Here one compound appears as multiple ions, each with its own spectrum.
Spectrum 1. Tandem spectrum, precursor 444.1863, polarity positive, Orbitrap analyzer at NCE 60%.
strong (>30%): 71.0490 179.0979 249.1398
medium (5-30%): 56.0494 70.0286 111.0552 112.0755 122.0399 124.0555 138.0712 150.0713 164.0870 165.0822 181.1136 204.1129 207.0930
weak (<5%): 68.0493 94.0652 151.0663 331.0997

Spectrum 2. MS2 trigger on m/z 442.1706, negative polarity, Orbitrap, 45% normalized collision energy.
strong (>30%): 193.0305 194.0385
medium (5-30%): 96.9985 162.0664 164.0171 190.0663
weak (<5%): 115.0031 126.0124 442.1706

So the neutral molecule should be 443.1790 from 444.1863 as [M+H]+, 443.1779 from 442.1706 as [M-H]-.
What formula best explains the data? C22H26FN5O2S
Which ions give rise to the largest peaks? from the [M+H]+ precursor, 249.1398 C14H18FN2O+, 179.0979 C10H12FN2+, 165.0822 C9H10FN2+, 112.0755 C6H10NO+, 71.0490 C4H7O+
Assigned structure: O=C(Nc1ccc(SCCCC(=O)N2CCN(c3ccccc3F)CC2)nn1)C1CC1
